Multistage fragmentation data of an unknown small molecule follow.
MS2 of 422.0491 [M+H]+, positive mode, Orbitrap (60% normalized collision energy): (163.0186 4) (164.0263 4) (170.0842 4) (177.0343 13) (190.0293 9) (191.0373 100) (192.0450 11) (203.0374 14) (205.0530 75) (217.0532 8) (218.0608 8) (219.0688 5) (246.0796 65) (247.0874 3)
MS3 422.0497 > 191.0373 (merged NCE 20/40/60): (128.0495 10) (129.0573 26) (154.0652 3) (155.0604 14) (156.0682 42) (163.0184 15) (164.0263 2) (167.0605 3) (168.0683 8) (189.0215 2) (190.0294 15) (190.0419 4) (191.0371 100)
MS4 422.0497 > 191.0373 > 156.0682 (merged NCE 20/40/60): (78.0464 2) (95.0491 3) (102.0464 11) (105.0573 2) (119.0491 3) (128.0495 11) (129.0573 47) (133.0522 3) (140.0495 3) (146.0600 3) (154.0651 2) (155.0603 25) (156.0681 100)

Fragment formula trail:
C19H18Cl2N3O2S+ -(C9H10ClNO2S)-> C10H8ClN2+ -(Cl)-> C10H8N2+
{"formula": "C19H17Cl2N3O2S", "class": "Piperazines", "smiles": "O=S(=O)(c1ccc(Cl)cc1)N1CCN(c2ccnc3cc(Cl)ccc23)CC1"}
